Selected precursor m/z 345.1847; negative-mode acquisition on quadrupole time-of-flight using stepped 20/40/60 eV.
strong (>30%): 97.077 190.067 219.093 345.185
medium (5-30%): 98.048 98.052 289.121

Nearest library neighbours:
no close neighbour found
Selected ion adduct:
[M-H]-
Write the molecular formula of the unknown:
C17H23FN6O
Predicted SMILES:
CCCCn1nnnc1CNC(=O)NCC1(c2cccc(F)c2)CC1
